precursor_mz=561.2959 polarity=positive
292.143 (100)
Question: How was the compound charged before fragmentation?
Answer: [2M+Na]+
Question: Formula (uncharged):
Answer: C16H19N3O
Question: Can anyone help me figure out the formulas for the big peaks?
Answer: 292.143 C16H19N3NaO+
Question: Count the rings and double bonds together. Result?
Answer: 9
Question: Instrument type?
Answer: Bruker timsTOF Pro 2
Question: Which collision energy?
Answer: 20 eV
Question: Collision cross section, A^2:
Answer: 258.0
